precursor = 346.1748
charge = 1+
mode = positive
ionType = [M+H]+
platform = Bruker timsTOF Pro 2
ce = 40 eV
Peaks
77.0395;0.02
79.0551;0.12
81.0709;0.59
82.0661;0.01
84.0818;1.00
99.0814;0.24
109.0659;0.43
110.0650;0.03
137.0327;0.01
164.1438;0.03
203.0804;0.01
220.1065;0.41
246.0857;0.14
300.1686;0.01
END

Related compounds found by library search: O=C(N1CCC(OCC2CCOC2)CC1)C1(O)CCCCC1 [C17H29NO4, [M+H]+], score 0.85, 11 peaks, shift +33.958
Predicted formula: C16H22F3N3O2
Which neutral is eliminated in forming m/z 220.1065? C7H10O2
Which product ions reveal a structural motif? 84.0818 = tetrahydropyridinium (piperidine type)
In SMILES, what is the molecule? O=C(N1CCCC(n2ccc(C(F)(F)F)n2)C1)C1(O)CCCCC1
